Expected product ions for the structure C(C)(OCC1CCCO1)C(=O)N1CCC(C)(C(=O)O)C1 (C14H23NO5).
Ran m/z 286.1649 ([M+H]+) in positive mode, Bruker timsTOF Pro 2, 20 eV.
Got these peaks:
# mass	rel. int.	assignment
84.081	0.04	C5H10N+
85.065	0.30	C5H9O+
129.091	0.10	C7H13O2+
130.087	0.18	C6H12NO2+
156.103	0.11	C8H14NO2+
184.097	0.10	C9H14NO3+
202.108	0.38	C9H16NO4+
286.166	1.00	C14H24NO5+
CCS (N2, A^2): 163.7
